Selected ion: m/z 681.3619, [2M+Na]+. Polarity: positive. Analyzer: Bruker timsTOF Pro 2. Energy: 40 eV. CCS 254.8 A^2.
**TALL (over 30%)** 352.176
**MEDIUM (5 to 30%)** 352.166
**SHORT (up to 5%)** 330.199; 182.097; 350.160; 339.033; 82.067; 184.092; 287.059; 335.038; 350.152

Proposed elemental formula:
C17H23N5O2
Identified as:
2-[1-(4-cyano-5,6-dimethylpyridazin-3-yl)piperidin-4-yl]-N-cyclopropyl-2-hydroxyacetamide
SMILES:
Cc1nnc(N2CCC(C(O)C(=O)NC3CC3)CC2)c(C#N)c1C
